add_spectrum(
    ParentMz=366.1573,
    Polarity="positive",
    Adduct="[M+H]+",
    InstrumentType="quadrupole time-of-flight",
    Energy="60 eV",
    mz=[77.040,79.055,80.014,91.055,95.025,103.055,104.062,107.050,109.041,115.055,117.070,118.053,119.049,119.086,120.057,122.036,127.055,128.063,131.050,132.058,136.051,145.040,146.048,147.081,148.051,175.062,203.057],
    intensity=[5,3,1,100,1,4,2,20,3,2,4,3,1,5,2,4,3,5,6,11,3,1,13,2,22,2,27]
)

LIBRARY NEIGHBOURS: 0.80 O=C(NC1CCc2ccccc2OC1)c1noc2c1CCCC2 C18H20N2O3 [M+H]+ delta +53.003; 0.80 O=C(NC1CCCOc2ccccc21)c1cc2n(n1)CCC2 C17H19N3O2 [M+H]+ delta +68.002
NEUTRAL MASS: 365.1488
FORMULA: C19H19N5O3
FRAGMENTS: 203.057 C9H7N4O2+; 107.050 C7H7O+; 91.055 C7H7+
GROUPS: amide; benzene ring; pyrazole
SMILES: C=CCOc1ccccc1CNC(=O)c1cnn(-c2ccc(=O)[nH]n2)c1C
